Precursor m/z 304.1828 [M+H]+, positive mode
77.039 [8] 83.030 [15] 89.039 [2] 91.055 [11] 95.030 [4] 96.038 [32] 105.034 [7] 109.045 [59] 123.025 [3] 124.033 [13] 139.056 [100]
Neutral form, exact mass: 303.1747
Formulas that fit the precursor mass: C17H22FN3O (+2.7 ppm), C16H27ClFNO (-3.3 ppm), C10H19F2N9 (+7.8 ppm), C12H25N5O2S (+8.7 ppm); 16 CHNOPSFCl formulas within 10 ppm
Determine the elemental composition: C17H22FN3O
Can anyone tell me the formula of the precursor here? C17H23FN3O+
What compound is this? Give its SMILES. COc1cccc(CN2CCCC(n3cc(C)cn3)C2)c1F
Structure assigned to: 1-[(2-fluoro-3-methoxyphenyl)methyl]-3-(4-methyl-1H-pyrazol-1-yl)piperidine
Instrument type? Bruker timsTOF Pro 2
CE: 60 eV
Collision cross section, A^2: 170.4
